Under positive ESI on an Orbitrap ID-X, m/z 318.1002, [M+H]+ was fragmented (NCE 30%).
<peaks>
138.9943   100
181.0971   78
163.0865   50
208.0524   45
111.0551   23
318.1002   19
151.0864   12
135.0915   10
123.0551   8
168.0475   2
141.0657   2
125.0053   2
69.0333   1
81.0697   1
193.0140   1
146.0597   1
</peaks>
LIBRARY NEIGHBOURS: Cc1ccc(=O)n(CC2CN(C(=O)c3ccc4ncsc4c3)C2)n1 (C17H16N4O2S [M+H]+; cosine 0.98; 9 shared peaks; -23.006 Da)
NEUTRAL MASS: 317.0931
CANDIDATE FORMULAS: C11H21F2NO3S2 (-0.5 ppm), C16H16ClN3O2 (-0.6 ppm), C7H18ClFN7O2P (-0.9 ppm), C10H17F2NO8 (+2.2 ppm), C9H16ClN9S (-2.7 ppm); 23 CHNOPSFCl formulas within 5 ppm
FORMULA: C16H16ClN3O2
SMILES: Cc1ccc(=O)n(CC2CN(C(=O)c3ccccc3Cl)C2)n1
